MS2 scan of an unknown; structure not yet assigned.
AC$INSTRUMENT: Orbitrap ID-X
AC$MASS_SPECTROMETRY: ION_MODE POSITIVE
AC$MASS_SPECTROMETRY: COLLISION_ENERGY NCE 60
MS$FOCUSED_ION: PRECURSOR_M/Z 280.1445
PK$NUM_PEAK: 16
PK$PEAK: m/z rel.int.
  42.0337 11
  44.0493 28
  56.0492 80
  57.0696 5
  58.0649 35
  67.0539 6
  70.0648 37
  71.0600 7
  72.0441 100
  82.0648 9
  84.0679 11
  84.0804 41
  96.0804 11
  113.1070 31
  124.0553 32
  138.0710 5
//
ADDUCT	[M+H]+
NEUTRAL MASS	279.1383
FORMULA	C14H18FN3O2
RDBE	7
SMILES	c1(NC(=O)CN2CCNC(=O)C2CC)cccc(F)c1
NAME	2-(2-ethyl-3-oxopiperazin-1-yl)-N-(3-fluorophenyl)acetamide
